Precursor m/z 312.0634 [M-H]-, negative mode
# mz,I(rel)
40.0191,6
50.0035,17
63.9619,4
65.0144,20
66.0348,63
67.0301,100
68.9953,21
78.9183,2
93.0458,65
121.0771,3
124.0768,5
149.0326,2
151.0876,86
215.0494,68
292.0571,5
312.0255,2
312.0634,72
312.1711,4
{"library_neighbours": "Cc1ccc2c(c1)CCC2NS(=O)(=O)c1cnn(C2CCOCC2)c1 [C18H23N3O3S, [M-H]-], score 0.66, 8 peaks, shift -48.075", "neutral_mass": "313.0708", "formula": "C10H14F3N3O3S", "fragments": "215.0494 C8H11N2O3S-; 151.0876 C8H11N2O-; 67.0301 C3H3N2-", "groups": "sulfonamide, pyrazole, trifluoromethyl", "smiles": "O=S(=O)(NCC(F)(F)F)c1cnn(C2CCOCC2)c1", "instrument": "Orbitrap ID-X, MSn scans merged into one pseudo-MS2", "collision_energy": "NCE 20/40/45/60 merged"}
